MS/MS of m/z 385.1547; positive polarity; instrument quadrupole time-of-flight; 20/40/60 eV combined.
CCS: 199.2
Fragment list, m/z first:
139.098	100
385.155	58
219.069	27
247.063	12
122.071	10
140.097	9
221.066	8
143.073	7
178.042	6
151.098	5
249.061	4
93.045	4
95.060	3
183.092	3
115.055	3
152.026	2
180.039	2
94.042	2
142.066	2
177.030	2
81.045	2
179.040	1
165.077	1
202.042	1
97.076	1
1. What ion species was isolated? [M+H]+
2. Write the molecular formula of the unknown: C19H21ClN6O
3. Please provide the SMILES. Cc1nn(-c2ccc(Cl)cc2)c(C)c1CC(=O)Nc1nccc(N(C)C)n1
